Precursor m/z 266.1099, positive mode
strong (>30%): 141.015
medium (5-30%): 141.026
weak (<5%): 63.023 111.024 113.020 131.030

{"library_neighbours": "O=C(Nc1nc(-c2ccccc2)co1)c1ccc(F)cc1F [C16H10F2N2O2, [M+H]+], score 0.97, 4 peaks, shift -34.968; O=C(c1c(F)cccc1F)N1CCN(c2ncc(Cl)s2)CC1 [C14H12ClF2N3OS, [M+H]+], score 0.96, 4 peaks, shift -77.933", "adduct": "[M+H]+", "neutral_mass": "265.1027", "candidate_formulas": "C13H13F2N3O (-0.2 ppm), C5H15ClF3N7 (-1.3 ppm), C8H11N9O2 (-3.6 ppm), C10H20ClN3OS (+4.0 ppm), C10H14F3N3O2 (-4.5 ppm); 9 CHNOPSFCl formulas within 5 ppm", "formula": "C13H13F2N3O", "precursor_ion": "C13H14F2N3O+", "fragments": "141.015 C7H3F2O+", "smiles": "[nH]1nc(NC(=O)c2c(F)cccc2F)c(C)c1CC", "instrument": "Orbitrap ID-X", "collision_energy": "NCE 60%"}
